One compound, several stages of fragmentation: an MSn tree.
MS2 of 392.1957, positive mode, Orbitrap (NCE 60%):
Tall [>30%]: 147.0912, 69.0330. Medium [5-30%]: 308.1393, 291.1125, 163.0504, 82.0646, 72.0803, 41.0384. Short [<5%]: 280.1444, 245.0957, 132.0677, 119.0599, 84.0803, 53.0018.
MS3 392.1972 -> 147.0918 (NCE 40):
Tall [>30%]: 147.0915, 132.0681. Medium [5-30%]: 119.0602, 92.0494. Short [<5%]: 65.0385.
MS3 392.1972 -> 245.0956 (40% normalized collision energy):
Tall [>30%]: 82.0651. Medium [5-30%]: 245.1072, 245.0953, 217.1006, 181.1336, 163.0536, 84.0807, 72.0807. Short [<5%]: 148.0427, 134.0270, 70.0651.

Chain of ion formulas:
C23H26N3O3+ -(C14H15NO3)-> C9H11N2+
ADDUCT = [M+H]+
FORMULA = C23H25N3O3
SMILES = c12ccccc1N=C(CC)C(c1ccc(OC)c(OC)c1)C(NC(=O)C1CC1)=N2
NAME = N-[3-(3,4-dimethoxyphenyl)-4-ethyl-3H-1,5-benzodiazepin-2-yl]cyclopropanecarboxamide
